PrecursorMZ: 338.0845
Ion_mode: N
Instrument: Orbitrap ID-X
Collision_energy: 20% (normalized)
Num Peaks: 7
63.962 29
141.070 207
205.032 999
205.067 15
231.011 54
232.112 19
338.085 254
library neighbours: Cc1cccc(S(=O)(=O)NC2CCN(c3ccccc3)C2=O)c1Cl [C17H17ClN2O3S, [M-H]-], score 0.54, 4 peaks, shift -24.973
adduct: [M-H]-
formula: C19H17NO3S
fragments: 231.011 C12H7O3S-; 205.032 C11H9O2S-
smiles: c1c(S(=O)(=O)CC(=O)Nc2cccc(C)c2)ccc2ccccc12
